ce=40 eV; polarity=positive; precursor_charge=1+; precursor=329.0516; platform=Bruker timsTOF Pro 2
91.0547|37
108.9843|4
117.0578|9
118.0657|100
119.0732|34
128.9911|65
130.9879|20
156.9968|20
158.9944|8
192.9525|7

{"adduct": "[M+H]+", "neutral_mass": "328.0449", "candidate_formulas": "C10H12F4N4S2 (+1.1 ppm), C14H14ClFN2O2S (-1.6 ppm), C15H12N4OS2 (-2.8 ppm), C10H12N6O3S2 (+9.4 ppm); 105 CHNOPSFCl formulas within 10 ppm", "formula": "C14H14ClFN2O2S", "rdbe": "8", "smiles": "c1(F)ccc(Cl)c(S(=O)(=O)NCC(N)c2ccccc2)c1"}
